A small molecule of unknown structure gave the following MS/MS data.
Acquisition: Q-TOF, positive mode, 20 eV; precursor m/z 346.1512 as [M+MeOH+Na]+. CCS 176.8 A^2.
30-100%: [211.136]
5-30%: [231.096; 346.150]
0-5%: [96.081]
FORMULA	C18H17N3O
SMILES	CC(Nc1ccc2c(c1)NC(=O)CC2)c1cccc(C#N)c1
